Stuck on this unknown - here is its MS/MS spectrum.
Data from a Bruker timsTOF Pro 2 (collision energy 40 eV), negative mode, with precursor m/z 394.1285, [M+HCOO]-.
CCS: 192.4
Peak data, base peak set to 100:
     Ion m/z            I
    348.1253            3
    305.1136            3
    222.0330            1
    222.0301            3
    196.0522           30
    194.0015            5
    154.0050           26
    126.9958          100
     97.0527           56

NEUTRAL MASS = 349.1306
PRECURSOR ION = C17H21ClN5O4-
FRAGMENTS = 154.0050 C7H5ClNO-; 126.9958 C6H4ClO-; 97.0527 C3H5N4-
FORMULA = C16H20ClN5O2
RDBE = 9
GROUPS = urea, benzene ring, aryl chloride
SMILES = CCn1cnnc1CNC(=O)NC1CCCOc2cc(Cl)ccc21
